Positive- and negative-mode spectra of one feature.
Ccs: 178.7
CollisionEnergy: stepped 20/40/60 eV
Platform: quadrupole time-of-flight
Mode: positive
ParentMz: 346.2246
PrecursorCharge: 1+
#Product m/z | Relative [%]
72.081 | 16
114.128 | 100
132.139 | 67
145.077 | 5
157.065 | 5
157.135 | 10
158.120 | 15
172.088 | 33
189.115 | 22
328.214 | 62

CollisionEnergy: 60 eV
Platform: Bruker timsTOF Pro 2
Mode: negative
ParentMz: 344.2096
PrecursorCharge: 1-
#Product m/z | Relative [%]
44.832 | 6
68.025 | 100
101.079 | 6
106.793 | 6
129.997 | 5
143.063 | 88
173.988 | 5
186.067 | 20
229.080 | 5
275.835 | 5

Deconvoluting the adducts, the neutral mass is 345.2173 from 346.2246 as [M+H]+; 345.2169 from 344.2096 as [M-H]-.
Formula: C18H27N5O2
Fragments: from the [M+H]+ precursor, 328.214 C18H26N5O+, 189.115 C10H13N4+, 172.088 C10H10N3+, 132.139 C7H18NO+, 114.128 C7H16N+
Smiles: CC(NC(=O)N(CC(C)(C)O)C(C)C)c1cccc(-n2cncn2)c1
